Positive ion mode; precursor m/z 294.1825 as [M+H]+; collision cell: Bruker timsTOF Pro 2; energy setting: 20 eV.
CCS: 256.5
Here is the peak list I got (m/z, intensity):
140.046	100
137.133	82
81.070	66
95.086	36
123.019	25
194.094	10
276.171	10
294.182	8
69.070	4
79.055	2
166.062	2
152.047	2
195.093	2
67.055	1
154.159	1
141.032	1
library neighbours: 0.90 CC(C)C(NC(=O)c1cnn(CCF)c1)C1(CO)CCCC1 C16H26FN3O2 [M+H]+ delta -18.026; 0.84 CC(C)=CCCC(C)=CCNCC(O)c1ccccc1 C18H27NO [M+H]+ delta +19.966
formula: C15H23N3O3
fragments: 140.046 C5H6N3O2+; 137.133 C10H17+; 123.019 C5H3N2O2+; 95.086 C7H11+; 81.070 C6H9+
groups: amide, alcohol
smiles: CC(C)C(NC(=O)c1ccc(=O)[nH]n1)C1(CO)CCCC1
